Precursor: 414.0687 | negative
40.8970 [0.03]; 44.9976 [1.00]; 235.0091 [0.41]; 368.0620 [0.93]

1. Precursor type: [M+HCOO]-
2. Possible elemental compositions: C19H16ClN3OS (+0.6 ppm), C13H21Cl2F4NS (-0.8 ppm), C10H17Cl2N7O4 (-3.8 ppm), C14H16ClF4N3S (+4.2 ppm); 68 CHNOPSFCl formulas within 5 ppm
3. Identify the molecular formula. C19H16ClN3OS
4. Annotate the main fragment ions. 368.0620 C19H15ClN3OS-, 235.0091 C11H8ClN2S-
5. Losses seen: CH2O2 (formic acid from the adduct) to 368.0620
6. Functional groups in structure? amide, thioether, benzene ring, aryl chloride
7. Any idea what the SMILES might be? O=C(CSc1ccc(-c2ccc(Cl)cc2)nn1)NCc1ccccc1
8. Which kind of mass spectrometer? Orbitrap ID-X
9. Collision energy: NCE 15
